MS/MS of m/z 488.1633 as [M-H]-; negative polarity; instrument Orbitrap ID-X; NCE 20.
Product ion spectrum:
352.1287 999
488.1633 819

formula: C27H27N3O4S
fragments: 352.1287 C19H18N3O4-
smiles: c1cc(CSc2nc(=O)c3c([nH]2)NC2=C(C(=O)CCC2)C3c2ccc(OC)c(OC)c2)ccc1C
